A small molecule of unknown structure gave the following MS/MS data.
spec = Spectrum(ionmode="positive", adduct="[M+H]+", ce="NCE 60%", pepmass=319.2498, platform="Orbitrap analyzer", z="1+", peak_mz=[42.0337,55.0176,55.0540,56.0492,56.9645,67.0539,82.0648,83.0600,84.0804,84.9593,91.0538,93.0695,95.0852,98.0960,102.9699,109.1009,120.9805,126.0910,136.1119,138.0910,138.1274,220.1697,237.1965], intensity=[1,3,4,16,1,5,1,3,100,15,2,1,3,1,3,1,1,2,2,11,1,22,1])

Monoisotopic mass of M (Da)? 318.2420. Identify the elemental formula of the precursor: C18H31N4O+. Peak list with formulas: 220.1697 C14H22NO+; 138.0910 C8H12NO+; 84.0804 C5H10N+; 67.0539 C5H7+; 56.0492 C3H6N+; 55.0540 C4H7+. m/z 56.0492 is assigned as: C3H6N+. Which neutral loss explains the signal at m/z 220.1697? C4H9N3. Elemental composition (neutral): C18H30N4O. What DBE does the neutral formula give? 6. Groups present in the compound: amide, primary amine, pyrrolidine, imidazole. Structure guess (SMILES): Cc1nccn1CC1CCCN1C(=O)CC1(CN)CCCCC1.
